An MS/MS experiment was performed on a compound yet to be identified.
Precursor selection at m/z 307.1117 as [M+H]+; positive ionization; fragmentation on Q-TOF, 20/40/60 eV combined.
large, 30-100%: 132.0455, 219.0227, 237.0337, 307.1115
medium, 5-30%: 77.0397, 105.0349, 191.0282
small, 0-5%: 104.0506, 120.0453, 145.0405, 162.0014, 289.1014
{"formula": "C15H18N2O3S", "smiles": "CC(C)CCn1c(SCC(=O)O)nc2ccccc2c1=O", "name": "2-{[3-(3-methylbutyl)-4-oxo-3,4-dihydroquinazolin-2-yl]sulfanyl}acetic acid"}
